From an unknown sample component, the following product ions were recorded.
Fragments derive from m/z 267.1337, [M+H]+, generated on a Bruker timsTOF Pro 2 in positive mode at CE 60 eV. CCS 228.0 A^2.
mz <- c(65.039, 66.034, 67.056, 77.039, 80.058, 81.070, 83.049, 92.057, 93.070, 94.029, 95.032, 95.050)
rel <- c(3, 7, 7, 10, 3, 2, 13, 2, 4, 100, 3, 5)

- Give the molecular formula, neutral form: C13H18N2O4
- Suggested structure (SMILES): O=C(NCC(C(=O)O)C1CCOCC1)c1ccc[nH]1
